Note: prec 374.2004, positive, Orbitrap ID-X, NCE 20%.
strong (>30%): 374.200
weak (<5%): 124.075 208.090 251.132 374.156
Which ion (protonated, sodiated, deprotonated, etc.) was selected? [M+H]+
Provide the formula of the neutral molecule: C19H27N5OS
Structure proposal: CSc1nc(C2CC2)cc(N2CCN(Cc3ncoc3C(C)C)CC2)n1
